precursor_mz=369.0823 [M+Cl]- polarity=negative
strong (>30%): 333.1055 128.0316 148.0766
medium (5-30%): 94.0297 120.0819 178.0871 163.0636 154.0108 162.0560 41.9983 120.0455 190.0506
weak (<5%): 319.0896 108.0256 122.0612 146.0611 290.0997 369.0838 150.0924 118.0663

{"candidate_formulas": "C17H16F2N2O3 (0.0 ppm), C8H18F3N6O3P (-0.3 ppm), C9H18ClF3N6O2 (-0.9 ppm), C12H16F6N2O2 (+3.9 ppm); 39 CHNOPSFCl formulas within 5 ppm", "formula": "C17H16F2N2O3", "smiles": "COc1cc(=O)n2c(c1C(=O)Nc1cc(F)cc(F)c1)CCCC2", "instrument": "Orbitrap ID-X, MSn scans merged into one pseudo-MS2", "collision_energy": "merged NCE 15/20/40/60"}
